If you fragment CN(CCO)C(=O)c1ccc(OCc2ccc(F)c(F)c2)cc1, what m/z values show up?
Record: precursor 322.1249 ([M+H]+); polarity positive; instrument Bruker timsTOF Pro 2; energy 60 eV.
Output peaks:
m/z 127.0361;100 "C7H5F2+", 101.0204;9, 107.0297;5 "C7H4F+".
